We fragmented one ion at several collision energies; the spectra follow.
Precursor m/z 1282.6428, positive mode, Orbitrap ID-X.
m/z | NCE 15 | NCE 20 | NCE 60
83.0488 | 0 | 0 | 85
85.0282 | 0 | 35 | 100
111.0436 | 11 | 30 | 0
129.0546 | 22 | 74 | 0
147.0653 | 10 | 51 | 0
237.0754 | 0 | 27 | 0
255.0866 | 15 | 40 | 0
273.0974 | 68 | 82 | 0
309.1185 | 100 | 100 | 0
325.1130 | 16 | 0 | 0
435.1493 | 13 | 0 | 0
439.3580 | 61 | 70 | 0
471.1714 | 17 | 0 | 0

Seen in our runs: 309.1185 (C12H21O9+) tops the low-energy scan, 85.0282 (C4H5O2+) tops the high-energy scan.
Question: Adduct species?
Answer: [M+NH4]+
Question: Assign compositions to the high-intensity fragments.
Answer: 471.1714 C18H31O14+, 435.1493 C18H27O12+, 325.1130 C12H21O10+, 309.1185 C12H21O9+, 273.0974 C12H17O7+, 147.0653 C6H11O4+, 129.0546 C6H9O3+, 111.0436 C6H7O2+
Question: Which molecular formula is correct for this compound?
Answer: C60H96O28
Question: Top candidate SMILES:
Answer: CC1OC(OC2C(CO)OC(OCC3OC(OC(=O)C45CCC(C)(C)CC4C4=CCC6C7(C)CCC(OC8OC(C(=O)O)C(O)C(OC9OC(CO)C(O)C(O)C9O)C8O)C(C)(C)C7CCC6(C)C4(C)CC5)C(O)C(O)C3O)C(O)C2O)C(O)C(O)C1O
